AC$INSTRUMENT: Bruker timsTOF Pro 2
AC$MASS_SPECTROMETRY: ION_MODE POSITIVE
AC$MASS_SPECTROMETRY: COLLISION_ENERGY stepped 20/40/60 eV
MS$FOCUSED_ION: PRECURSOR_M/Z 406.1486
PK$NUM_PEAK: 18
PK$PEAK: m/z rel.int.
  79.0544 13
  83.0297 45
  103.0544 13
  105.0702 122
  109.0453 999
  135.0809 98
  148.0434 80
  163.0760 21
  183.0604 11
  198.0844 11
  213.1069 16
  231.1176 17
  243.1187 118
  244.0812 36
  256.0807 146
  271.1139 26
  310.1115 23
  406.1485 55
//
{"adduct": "[M+H]+", "formula": "C21H24FNO4S", "smiles": "c1(F)ccccc1CN(C(=O)COc1cccc(C)c1C)C1CCS(=O)(=O)C1", "name": "2-(2,3-dimethylphenoxy)-N-(1,1-dioxo-1lambda6-thiolan-3-yl)-N-[(2-fluorophenyl)methyl]acetamide"}
